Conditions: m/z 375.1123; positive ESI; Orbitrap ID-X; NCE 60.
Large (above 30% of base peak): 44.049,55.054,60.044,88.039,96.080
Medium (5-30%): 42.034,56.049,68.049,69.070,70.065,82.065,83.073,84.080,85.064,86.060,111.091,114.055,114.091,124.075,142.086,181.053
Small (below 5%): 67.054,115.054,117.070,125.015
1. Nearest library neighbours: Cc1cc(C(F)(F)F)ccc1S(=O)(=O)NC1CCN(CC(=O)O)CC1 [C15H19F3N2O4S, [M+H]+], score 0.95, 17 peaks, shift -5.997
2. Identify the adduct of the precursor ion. [M+H]+
3. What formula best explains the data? C16H23ClN2O4S
4. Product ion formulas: 96.080 C6H10N+, 88.039 C3H6NO2+, 55.054 C4H7+
5. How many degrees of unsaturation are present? 6
6. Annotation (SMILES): CC(C)c1ccc(Cl)c(S(=O)(=O)NC2CCN(CC(=O)O)CC2)c1
